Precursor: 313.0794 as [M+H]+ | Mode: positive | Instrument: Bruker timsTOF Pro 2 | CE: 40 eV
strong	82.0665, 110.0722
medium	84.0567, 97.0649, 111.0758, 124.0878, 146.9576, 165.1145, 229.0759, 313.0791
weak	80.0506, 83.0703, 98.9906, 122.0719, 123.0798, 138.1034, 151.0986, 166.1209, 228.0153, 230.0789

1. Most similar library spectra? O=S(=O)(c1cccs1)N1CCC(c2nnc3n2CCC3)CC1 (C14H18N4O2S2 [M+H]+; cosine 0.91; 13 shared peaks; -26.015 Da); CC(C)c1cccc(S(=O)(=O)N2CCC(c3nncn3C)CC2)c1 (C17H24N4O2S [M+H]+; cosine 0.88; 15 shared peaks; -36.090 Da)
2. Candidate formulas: C11H15ClF6O (+1.8 ppm), C12H16N4O2S2 (+2.1 ppm), C13H19Cl2FO3 (+8.3 ppm); 73 CHNOPSFCl formulas within 10 ppm
3. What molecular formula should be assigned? C12H16N4O2S2
4. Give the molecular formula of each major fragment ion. 229.0759 C8H13N4O2S+, 124.0878 C6H10N3+, 110.0722 C5H8N3+, 84.0567 C3H6N3+, 82.0665 C5H8N+
5. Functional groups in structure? sulfonamide; piperidine; thiophene
6. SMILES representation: Cn1cnnc1C1CCN(S(=O)(=O)c2cccs2)CC1
